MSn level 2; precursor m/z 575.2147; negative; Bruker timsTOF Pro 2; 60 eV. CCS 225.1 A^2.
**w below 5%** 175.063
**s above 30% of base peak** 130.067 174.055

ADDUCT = [2M-H]-
NEUTRAL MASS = 288.1110
FORMULA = C15H16N2O4
FRAGMENTS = 130.067 C9H8N-
SMILES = c1ccc2c(C(=O)N3CCOCC3C(=O)O)cn(C)c2c1
